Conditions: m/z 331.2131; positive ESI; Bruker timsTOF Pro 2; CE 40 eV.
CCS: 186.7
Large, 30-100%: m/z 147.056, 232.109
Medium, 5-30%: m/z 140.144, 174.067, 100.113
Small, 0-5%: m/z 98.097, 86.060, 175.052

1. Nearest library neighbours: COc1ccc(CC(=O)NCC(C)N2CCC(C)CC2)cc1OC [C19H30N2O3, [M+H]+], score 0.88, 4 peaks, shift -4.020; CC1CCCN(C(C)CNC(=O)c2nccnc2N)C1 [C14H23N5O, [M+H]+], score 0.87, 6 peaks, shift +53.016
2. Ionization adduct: [M+H]+
3. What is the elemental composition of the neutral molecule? C18H26N4O2
4. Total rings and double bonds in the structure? 8
5. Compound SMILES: CC1CCN(CC(C)NC(=O)Cc2ccc3[nH]c(=O)[nH]c3c2)CC1
